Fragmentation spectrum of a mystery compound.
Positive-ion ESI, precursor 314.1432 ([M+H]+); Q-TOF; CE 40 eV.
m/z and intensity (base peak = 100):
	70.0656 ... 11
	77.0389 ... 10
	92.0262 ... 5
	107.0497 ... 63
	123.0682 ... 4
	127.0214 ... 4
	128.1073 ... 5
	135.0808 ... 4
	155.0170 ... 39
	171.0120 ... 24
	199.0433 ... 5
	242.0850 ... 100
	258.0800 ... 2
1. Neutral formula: C15H23NO4S
2. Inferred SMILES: c1(S(=O)(=O)CCN2CCOCC2(C)C)cccc(OC)c1
